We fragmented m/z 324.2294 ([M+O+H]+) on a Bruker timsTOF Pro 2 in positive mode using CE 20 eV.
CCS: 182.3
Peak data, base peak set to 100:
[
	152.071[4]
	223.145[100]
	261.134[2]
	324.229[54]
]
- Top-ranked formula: C17H29N3O2
- Give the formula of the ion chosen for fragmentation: C17H30N3O3+
- Top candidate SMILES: Cc1noc(C(C)C)c1C(=O)NCC(C)CN1CCCCC1
